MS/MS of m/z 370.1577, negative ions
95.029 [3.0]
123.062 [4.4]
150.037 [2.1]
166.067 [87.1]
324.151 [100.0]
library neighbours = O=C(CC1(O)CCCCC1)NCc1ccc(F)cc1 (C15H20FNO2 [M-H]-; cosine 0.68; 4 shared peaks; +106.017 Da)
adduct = [M+HCOO]-
neutral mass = 325.1590
formula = C19H20FN3O
precursor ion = C20H21FN3O3-
fragments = 324.151 C19H19FN3O-; 166.067 C9H9FNO-
smiles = N(Cc1ccc(F)cc1)C(=O)CN(CC)Cc1cccc(C#N)c1
instrument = Bruker timsTOF Pro 2
collision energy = stepped 20/40/60 eV
ccs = 189.4
